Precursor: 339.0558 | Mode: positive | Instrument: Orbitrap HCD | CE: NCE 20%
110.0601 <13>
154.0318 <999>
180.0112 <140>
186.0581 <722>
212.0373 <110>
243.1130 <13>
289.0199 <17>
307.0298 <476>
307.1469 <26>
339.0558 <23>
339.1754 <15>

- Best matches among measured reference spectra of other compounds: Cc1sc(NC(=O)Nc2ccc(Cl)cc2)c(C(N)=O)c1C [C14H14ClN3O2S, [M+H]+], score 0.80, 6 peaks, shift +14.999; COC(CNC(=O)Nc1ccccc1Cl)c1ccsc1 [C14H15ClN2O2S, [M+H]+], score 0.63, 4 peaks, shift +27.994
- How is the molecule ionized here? [M+H]+
- Neutral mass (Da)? 338.0492
- Which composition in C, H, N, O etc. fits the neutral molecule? C15H15ClN2O3S
- What's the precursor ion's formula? C15H16ClN2O3S+
- Determine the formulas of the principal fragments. 307.0298 C14H12ClN2O2S+; 212.0373 C9H10NO3S+; 186.0581 C8H12NO2S+; 180.0112 C8H6NO2S+; 154.0318 C7H8NOS+
- Any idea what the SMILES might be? COC(=O)c1c(NC(=O)Nc2cccc(Cl)c2)sc(C)c1C
